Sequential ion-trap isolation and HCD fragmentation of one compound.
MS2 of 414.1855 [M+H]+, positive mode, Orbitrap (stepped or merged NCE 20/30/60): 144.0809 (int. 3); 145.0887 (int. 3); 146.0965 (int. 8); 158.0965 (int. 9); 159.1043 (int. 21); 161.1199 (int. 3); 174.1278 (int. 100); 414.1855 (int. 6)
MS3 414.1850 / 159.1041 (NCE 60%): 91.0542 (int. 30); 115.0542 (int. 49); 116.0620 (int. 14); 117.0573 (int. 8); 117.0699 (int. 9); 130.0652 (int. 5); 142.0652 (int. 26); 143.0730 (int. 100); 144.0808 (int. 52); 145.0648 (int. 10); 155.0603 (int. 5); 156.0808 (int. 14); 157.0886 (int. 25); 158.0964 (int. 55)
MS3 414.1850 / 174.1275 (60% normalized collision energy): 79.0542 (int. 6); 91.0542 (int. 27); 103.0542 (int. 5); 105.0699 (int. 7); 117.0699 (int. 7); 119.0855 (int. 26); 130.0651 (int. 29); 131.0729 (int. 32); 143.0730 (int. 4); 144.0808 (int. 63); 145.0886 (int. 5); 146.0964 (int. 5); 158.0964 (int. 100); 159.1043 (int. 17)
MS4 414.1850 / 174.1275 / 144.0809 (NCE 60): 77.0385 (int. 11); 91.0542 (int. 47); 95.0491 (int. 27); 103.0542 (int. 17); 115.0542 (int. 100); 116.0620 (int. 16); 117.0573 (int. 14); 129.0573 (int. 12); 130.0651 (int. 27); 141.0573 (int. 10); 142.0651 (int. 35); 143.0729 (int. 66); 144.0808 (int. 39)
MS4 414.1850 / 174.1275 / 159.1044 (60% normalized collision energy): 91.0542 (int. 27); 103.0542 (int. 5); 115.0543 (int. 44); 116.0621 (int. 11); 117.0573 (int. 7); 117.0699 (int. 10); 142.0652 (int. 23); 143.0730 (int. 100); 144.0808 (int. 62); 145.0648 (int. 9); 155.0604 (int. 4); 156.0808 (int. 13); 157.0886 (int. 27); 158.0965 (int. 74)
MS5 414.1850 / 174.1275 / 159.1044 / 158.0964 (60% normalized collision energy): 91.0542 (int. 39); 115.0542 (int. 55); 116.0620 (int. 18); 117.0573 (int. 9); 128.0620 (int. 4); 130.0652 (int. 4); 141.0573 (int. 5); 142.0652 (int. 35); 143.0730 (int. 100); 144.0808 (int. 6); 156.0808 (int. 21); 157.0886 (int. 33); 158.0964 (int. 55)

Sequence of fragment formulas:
C22H28N3O3S+, minus C11H15N2O3S gives C11H13N+
C22H28N3O3S+, minus C10H12N2O3S gives C12H16N+, minus C2H6 gives C10H10N+
C22H28N3O3S+, minus C10H12N2O3S gives C12H16N+, minus CH3 gives C11H13N+, minus H gives C11H12N+
Neutral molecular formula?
C22H27N3O3S
Proposed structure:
Cc1cc(C)c2c(c1)N(CC(=O)N1c3ccc(S(N)(=O)=O)cc3CC1C)CCC2
